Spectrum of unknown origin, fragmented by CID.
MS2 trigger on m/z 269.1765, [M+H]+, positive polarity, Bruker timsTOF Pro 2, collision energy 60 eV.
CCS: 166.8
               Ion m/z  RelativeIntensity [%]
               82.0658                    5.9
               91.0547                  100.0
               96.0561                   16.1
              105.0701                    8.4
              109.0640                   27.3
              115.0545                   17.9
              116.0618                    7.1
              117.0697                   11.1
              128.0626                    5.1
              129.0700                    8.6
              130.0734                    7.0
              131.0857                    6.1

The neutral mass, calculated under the [M+H]+ assumption, is 269.1765 - 1.0073 = 268.1692 Da.
Searched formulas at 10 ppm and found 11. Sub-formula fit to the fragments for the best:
C16H20N4 +1.6 ppm, 97%
C13H21FN4O -2.7 ppm, 85%
C15H25ClN2 -5.2 ppm, 52%
C15H24O4 +6.6 ppm, 69%
C11H26FN2O2P -8.8 ppm, 6%
Since C16H20N4 explains more fragment intensity than any rival, it was chosen (+1.6 ppm, RDBE 9).
Interpretation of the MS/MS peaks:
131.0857 C10H11+, loss of C6H10N4
129.0700 C10H9+, loss of C6H12N4
117.0697 C9H9+, loss of C7H12N4
116.0618 C9H8+, loss of C7H13N4
115.0545 C9H7+, loss of C7H14N4
109.0640 C5H7N3+, loss of C11H14N
105.0701 C8H9+, loss of C8H12N4
96.0561 C4H6N3+, loss of C12H15N
91.0547 C7H7+, loss of C9H14N4; benzyl/tropylium
Assigned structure Nc1ccnc(CN2CCCC(c3ccccc3)C2)n1; molecular formula C16H20N4.
